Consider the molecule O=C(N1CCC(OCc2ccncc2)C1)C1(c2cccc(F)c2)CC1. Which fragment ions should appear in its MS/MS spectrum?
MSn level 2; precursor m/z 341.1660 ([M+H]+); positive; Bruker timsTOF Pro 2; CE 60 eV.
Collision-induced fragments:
m/z | intensità | assegnazione
115.055 | 100 | C9H7+
135.061 | 68 | C9H8F+
109.046 | 56 | C7H6F+
133.045 | 52 | C9H6F+
108.045 | 11 | C6H6NO+
92.050 | 10 | 
80.050 | 5 | C5H6N+
110.060 | 5 | C6H8NO+
83.030 | 4 | 
204.119 | 3 | C13H15FN+
211.080 | 3 | 
CCS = 175.6
